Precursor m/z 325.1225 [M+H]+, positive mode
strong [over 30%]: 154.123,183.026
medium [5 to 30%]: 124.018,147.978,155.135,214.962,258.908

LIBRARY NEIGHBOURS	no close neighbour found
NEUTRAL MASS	324.1144
CANDIDATE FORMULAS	C9H19F3N2O7 (+2.4 ppm), C15H20N2O4S (+2.6 ppm), C16H21FN2S2 (+6.8 ppm), C17H21ClO4 (+7.4 ppm); 60 CHNOPSFCl formulas within 10 ppm
FORMULA	C15H20N2O4S
GROUPS	carboxylic acid; nitrile; sulfonamide; benzene ring
SMILES	C(#N)c1ccc(S(=O)(=O)NC(CC(=O)O)CC(C)(C)C)cc1
INSTRUMENT	Bruker timsTOF Pro 2
COLLISION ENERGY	60 eV
CCS	185.6
